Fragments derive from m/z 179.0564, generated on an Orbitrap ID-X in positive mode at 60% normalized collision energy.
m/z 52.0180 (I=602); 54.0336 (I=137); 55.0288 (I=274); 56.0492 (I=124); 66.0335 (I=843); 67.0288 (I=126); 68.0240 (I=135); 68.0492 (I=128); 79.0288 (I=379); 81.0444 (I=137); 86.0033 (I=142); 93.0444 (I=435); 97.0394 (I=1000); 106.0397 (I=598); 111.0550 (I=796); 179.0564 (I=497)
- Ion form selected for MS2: [M+H]+
- Neutral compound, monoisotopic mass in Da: 178.0491
- MolecularFormula: C7H6N4O2
- SMILES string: Cc1ccn2nc(C(=O)O)nc2n1
